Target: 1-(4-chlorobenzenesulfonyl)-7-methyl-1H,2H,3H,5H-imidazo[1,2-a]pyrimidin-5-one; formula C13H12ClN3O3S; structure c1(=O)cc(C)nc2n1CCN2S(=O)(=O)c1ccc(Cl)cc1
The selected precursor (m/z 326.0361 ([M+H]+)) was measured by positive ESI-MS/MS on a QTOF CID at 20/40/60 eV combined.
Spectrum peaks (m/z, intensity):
150.067 100 C7H8N3O+
326.037 91 C13H13ClN3O3S+
111.000 24 C6H4Cl+
108.056 19 C5H6N3+
124.063 8
139.007 3
174.961 3 C6H4ClO2S+
75.023 2 C6H3+
